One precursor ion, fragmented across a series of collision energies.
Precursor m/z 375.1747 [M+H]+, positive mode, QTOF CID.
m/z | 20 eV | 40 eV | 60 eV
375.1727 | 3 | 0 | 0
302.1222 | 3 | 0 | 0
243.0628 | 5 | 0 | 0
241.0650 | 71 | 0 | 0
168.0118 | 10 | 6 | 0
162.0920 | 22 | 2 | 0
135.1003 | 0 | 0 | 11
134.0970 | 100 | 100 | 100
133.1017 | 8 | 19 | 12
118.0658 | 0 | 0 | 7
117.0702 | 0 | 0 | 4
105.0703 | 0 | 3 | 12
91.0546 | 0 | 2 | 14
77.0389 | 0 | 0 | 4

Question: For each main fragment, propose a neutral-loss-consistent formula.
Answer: 162.0920 C10H12NO+; 134.0970 C9H12N+; 133.1017 C10H13+; 91.0546 C7H7+
Question: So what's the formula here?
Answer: C20H26N2O3S
Question: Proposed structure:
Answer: Cc1cc(C)c(C)c(S(=O)(=O)NC(C(=O)N(C)C)c2ccccc2)c1C
Question: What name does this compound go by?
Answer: N,N-dimethyl-2-phenyl-2-(2,3,5,6-tetramethylbenzenesulfonamido)acetamide
